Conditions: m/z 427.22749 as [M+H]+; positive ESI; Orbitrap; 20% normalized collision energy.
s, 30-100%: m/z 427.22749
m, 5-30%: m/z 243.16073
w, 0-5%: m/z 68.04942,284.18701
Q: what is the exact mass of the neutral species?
426.2202
Possible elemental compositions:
C22H30N6OS (+0.1 ppm), C23H36Cl2N2O (-0.6 ppm), C27H32F2S (+2.2 ppm); 55 CHNOPSFCl formulas within 5 ppm
Predicted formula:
C22H30N6OS
Which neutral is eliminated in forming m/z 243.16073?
C8H12N2OS
Total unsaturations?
11
Molecular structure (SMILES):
C1CN(C2CNC(C(=O)N3CCSC3)C2)CCN1c1cc(C)nn1-c1ccccc1
Library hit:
Teneligliptin
